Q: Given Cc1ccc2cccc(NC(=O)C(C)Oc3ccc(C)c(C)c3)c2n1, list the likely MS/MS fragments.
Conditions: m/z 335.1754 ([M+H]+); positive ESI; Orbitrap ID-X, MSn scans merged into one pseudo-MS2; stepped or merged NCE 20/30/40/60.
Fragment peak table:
- moderate [5–30 %]: 105.070 [C8H9+] 115.054 [C9H7+] 130.065 [C9H8N+] 131.073 [C9H9N+] 149.096 [C10H13O+] 214.110 [C13H14N2O+]
- major [> 30 %]: 143.073 [C10H9N+] 158.084 [C10H10N2+] 159.092 [C10H11N2+] 170.084 [C11H10N2+] 185.107 [C12H13N2+] 335.175 [C21H23N2O2+]
